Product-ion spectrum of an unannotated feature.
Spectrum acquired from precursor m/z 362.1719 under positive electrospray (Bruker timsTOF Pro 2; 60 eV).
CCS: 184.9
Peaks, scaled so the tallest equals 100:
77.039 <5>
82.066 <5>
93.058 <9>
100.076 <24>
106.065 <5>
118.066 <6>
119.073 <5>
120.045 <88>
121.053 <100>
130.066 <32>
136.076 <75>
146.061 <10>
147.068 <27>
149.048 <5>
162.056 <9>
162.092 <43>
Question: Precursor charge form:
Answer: [M+H]+
Question: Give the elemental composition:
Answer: C18H23N3O5
Question: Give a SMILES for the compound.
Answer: COc1ccccc1N1CC(C(=O)NC2(C(N)=O)CCOCC2)CC1=O
Question: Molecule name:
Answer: N-(4-carbamoyloxan-4-yl)-1-(2-methoxyphenyl)-5-oxopyrrolidine-3-carboxamide
